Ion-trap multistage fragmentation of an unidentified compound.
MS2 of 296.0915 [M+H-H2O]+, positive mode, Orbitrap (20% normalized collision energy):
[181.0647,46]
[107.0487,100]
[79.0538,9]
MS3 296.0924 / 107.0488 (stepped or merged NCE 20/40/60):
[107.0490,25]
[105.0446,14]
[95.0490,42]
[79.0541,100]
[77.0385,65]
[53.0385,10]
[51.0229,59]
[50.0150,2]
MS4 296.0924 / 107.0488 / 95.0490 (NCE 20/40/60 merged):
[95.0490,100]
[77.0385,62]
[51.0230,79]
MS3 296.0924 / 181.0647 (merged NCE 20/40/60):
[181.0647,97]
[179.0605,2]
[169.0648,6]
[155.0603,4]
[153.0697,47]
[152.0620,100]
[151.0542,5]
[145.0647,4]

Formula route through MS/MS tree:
C17H14NO4+, minus C10H7NO3 gives C7H7O+, minus C gives C6H7O+
{"formula": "C17H15NO5", "smiles": "O=C(NCCC(O)c1ccco1)c1cc(=O)c2ccccc2o1"}
